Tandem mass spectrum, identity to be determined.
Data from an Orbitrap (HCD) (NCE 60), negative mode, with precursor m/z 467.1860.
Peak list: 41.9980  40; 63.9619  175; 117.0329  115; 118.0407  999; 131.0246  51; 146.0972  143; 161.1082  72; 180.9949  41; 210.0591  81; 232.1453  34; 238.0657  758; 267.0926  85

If [M-H]- is correct, the neutral compound is 467.1860 + 1.0073 = 468.1933 Da.
Of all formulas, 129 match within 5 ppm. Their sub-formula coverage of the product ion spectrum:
C17H29N10O2PS -0.1 ppm, 100%
C16H31ClFN8O3P +0.7 ppm, 93%
C15H32N8O5S2 -0.9 ppm, 98%
C24H29N4O4P +1.4 ppm, 93%
C23H28N6O3S -2.3 ppm, 100%
Rather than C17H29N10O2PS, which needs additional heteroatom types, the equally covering C23H28N6O3S is selected (-2.3 ppm, RDBE 13).
Assigned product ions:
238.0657 C10H12N3O2S-, loss of C13H15N3O
232.1453 C13H18N3O-, loss of C10H9N3O2S
161.1082 C10H13N2-, loss of C13H14N4O3S
146.0972 C10H12N-, loss of C13H15N5O3S
118.0407 C6H4N3-, loss of C17H23N3O3S
117.0329 C6H3N3-, loss of C17H24N3O3S
63.9619 O2S-, loss of C23H27N6O
41.9980 CNO-, loss of C22H27N5O2S; cyanate
Substructures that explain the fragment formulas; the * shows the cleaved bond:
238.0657 *S(=O)(=O)c1ccc2c(c1)nnn2C(C)CC
232.1453 *N(C)CC(=O)NCCc1c[nH]c2ccccc12
161.1082 *NCCc1c[nH]c2ccccc12
146.0972 *CCc1c[nH]c2ccccc12
Pretty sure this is CCC(C)n1nnc2cc(S(=O)(=O)N(C)CC(=O)NCCc3c[nH]c4ccccc34)ccc21 - formula checks out as C23H28N6O3S.
